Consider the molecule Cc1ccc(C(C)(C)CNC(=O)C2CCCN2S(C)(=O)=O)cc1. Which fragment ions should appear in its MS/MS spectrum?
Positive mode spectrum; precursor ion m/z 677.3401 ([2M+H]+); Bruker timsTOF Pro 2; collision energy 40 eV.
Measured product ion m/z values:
{70.067 7 <C4H8N+>, 147.117 14 <C11H15+>, 148.043 26 <C5H10NO2S+>, 193.065 22, 247.111 6 <C10H19N2O3S+>, 339.174 100 <C17H27N2O3S+>}
Collision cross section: 254.1
